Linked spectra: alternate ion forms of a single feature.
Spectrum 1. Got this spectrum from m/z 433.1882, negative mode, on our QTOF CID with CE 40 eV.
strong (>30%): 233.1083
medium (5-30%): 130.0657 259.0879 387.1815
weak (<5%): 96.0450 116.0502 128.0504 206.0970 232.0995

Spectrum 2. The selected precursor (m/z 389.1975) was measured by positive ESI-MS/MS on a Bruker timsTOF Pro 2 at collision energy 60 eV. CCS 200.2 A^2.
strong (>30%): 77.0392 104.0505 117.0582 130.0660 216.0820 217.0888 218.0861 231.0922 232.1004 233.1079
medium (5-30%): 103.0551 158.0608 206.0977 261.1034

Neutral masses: 388.1900 from 433.1882 as [M+HCOO]-, 388.1902 from 389.1975 as [M+H]+.
formula: C23H24N4O2
fragments: from the [M+HCOO]- precursor, 387.1815 C23H23N4O2-; 259.0879 C17H11N2O-; 233.1083 C16H13N2-
smiles: Cc1ccccc1-c1nn(-c2ccccc2)cc1C(=O)NC1CCC(=O)N(C)C1
